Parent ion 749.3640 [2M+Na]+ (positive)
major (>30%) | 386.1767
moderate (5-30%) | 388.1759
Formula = C20H29NO3S
Fragments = 386.1767 C20H29NNaO3S+
Instrument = Bruker timsTOF Pro 2
Collision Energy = 40 eV
Ccs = 282.8
